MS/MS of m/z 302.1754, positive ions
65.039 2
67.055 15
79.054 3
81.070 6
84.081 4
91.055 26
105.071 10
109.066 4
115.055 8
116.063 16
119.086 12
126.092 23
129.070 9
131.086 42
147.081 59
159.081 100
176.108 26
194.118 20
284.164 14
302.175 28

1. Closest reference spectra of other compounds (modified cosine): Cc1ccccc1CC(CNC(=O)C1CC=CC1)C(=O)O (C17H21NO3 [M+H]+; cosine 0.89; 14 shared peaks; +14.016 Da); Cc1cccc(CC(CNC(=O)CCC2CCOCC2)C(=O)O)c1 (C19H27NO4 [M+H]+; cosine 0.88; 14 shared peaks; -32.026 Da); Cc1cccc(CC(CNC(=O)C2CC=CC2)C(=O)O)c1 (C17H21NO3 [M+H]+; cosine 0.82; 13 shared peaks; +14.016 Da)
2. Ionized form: [M+H]+
3. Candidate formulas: C18H23NO3 (+1.1 ppm), C11H23N7OS (-1.2 ppm), C8H21F2N7O3 (+2.4 ppm), C15H24FNO4 (-2.7 ppm); 16 CHNOPSFCl formulas within 10 ppm
4. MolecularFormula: C18H23NO3
5. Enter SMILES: Cc1cccc(CC(CNC(=O)CC2C=CCC2)C(=O)O)c1
6. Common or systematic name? 3-[2-(cyclopent-2-en-1-yl)acetamido]-2-[(3-methylphenyl)methyl]propanoic acid
7. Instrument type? Bruker timsTOF Pro 2
8. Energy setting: stepped 20/40/60 eV
9. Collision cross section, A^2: 169.7
